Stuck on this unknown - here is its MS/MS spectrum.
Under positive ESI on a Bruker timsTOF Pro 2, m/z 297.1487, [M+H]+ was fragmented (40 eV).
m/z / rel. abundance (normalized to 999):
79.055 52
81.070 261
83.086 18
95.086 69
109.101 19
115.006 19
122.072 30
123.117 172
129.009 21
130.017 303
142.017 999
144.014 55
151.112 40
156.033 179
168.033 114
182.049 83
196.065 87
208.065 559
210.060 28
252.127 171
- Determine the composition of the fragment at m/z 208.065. C10H11ClN3+
- Neutral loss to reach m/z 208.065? C4H11NO
- Assigned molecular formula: C14H21ClN4O
- Rings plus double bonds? 6
- Groups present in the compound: amide, aniline nitrogen, piperidine, pyrimidine, aryl chloride
- Translate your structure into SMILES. CC(C)(CC1CCCN(c2ncncc2Cl)C1)C(N)=O
